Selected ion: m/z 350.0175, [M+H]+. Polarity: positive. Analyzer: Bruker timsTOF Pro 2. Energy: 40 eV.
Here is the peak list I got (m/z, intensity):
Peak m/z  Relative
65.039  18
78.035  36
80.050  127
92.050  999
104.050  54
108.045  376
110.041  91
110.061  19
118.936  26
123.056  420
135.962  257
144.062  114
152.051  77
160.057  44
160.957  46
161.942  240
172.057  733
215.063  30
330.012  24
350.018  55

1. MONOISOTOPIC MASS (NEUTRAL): 349.0099
2. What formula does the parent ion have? C12H11ClF2N3O3S+
3. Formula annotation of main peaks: 172.057 C8H8F2NO+; 161.942 C4HClNO2S+; 144.062 C7H8F2N+; 135.962 C3H3ClNOS+; 123.056 C6H7N2O+; 108.045 C6H6NO+; 92.050 C6H6N+; 80.050 C5H6N+
4. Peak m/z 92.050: C6H6N+
5. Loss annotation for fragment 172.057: C4H3ClN2O2S
6. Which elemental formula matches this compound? C12H10ClF2N3O3S
7. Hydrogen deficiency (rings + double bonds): 8
8. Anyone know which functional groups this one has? amide; pyridine; aryl chloride
9. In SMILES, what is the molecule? O=C(NCc1cccnc1OCC(F)F)c1snc(O)c1Cl
